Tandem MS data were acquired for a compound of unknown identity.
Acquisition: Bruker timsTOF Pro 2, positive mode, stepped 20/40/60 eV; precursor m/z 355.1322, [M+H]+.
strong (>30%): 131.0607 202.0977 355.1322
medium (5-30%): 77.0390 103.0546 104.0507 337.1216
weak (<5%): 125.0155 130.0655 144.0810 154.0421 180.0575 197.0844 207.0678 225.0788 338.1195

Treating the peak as [M+H]+ leaves a neutral of 355.1322 - 1.0073 = 354.1249 Da.
Elemental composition C19H19ClN4O (+0.5 ppm, RDBE 12), picked from 93 formulas within 10 ppm.
Assign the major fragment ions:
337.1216 C19H18ClN4+, loss of water (H2O)
202.0977 C11H12N3O+, loss of C8H8ClN
154.0421 C8H9ClN+, loss of C11H11N3O
131.0607 C8H7N2+, loss of C11H13ClN2O
104.0507 C7H6N+, loss of C12H14ClN3O
103.0546 C8H7+, loss of C11H13ClN4O
77.0390 C6H5+, loss of C13H15ClN4O; phenyl
Which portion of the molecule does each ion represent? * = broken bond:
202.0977 *CCN(*)C(=O)Cn1ncc2ccccc21
154.0421 *NCC(*)c1ccccc1Cl
131.0607 *Cn1ncc2ccccc21
77.0390 *c1ccccc1*
The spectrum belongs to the C19H19ClN4O compound C1CN(C(=O)Cn2ncc3ccccc32)C(c2ccccc2Cl)CN1.
